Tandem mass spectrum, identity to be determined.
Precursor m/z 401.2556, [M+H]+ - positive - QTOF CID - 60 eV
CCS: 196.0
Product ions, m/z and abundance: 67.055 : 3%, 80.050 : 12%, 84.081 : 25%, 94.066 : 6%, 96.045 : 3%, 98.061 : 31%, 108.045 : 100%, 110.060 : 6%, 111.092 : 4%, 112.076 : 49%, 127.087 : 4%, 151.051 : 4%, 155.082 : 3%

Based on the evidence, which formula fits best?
C22H32N4O3
Propose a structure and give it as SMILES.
O=C(NCc1ccc(OC2CCCC2)nc1)C1CCN(C(=O)N2CCCC2)CC1
